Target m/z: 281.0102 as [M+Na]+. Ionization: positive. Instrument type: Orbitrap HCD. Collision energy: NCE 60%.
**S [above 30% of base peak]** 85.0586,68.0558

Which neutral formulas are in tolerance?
C11H6N4O2S (-0.6 ppm), C6H7ClN8S (+2.7 ppm), C7H9ClF2N2O4 (-3.5 ppm); 17 CHNOPSFCl formulas within 5 ppm
Molecular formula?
C11H6N4O2S
